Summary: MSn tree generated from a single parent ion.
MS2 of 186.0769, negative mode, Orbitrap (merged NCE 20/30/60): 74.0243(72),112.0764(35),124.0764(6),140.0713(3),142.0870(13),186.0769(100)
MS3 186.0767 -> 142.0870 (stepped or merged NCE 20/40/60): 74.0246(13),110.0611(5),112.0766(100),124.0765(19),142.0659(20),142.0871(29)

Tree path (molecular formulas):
C8H12NO4- -(CO2)-> C7H12NO2-
Question: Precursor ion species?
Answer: [M-H]-
Question: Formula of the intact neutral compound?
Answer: C8H13NO4
Question: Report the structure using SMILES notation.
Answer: OC(=O)CNC(=O)C1CCOCC1
